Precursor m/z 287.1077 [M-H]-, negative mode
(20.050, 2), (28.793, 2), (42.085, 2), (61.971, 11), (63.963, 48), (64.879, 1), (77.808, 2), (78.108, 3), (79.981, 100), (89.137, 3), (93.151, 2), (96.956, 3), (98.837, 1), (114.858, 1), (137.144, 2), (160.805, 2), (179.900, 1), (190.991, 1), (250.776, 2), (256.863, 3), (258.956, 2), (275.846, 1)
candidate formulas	C12H20N2O4S (+2.1 ppm), C13H16N6S (-2.6 ppm), C11H23Cl2FN2O (-7.5 ppm); 38 CHNOPSFCl formulas within 10 ppm
formula	C12H20N2O4S
smiles	Cc1oc(C(=O)NC(C)C(C)(C)C)cc1S(N)(=O)=O
instrument	Bruker timsTOF Pro 2
collision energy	60 eV
